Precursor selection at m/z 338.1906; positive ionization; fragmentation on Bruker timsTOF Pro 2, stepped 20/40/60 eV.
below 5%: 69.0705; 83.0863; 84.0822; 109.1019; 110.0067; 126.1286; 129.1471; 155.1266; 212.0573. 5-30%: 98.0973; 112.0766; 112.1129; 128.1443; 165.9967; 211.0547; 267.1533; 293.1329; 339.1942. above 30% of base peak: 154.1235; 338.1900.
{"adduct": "[M+H]+", "formula": "C17H27N3O2S", "groups": "amide; urea; piperidine; thiophene", "smiles": "CCNC(=O)c1cc(NC(=O)N2CCC(C(C)C)CC2)c(C)s1"}
